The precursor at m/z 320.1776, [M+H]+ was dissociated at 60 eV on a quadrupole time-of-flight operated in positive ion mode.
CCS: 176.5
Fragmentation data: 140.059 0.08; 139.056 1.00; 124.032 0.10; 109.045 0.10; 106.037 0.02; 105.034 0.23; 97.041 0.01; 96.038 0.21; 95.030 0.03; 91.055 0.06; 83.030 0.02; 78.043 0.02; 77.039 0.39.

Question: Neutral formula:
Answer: C17H22FN3O2
Question: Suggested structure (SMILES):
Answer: COc1ccc(CN2CCOCC2c2c(C)n[nH]c2C)cc1F
Question: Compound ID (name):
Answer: 3-(3,5-dimethyl-1H-pyrazol-4-yl)-4-[(3-fluoro-4-methoxyphenyl)methyl]morpholine
